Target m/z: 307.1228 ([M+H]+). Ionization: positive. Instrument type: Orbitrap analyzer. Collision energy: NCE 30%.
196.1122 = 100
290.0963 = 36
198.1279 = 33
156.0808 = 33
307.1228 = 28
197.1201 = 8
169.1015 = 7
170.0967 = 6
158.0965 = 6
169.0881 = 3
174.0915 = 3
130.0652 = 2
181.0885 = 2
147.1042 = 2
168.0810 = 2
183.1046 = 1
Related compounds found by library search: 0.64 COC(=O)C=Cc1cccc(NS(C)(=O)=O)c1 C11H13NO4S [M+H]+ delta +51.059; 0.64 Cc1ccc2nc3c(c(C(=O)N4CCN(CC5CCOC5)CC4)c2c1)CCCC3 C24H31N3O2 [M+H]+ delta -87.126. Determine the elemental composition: C14H18N4O2S. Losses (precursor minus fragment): H3N (ammonia) to 290.0963. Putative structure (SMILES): c1(CCS(N)(=O)=O)cn(-c2cccc3c2CCCC3)nn1.
